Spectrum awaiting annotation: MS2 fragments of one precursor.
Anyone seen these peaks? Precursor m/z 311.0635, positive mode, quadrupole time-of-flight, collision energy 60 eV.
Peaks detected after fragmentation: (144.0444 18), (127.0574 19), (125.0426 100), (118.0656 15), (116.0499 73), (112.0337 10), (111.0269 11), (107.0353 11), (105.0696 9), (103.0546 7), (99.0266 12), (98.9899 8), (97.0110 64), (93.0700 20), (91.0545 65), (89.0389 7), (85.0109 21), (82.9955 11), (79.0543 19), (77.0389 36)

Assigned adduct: [M+H]+. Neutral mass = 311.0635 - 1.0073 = 310.0562 Da.
Within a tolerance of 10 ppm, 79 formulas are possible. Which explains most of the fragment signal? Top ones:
C12H14N4O2S2 +1.3 ppm, 100%
C7H9F3N8OS -3.2 ppm, 100%
C17H11FN2OS -4.5 ppm, 98%
Fragment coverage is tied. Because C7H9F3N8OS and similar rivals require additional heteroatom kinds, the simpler C12H14N4O2S2 is chosen (+1.3 ppm; RDBE 8).
Interpretation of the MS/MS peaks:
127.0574 C7H11S+, loss of C5H4N4O2S
125.0426 C7H9S+, loss of C5H6N4O2S
107.0353 C4H3N4+, loss of C8H12O2S2
85.0109 C4H5S+, loss of C8H10N4O2S
82.9955 C4H3S+, loss of C8H12N4O2S
What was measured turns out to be CC(C)(C)c1ccc(S(=O)(=O)Nc2[nH]ncc2C#N)s1, i.e. C12H14N4O2S2.
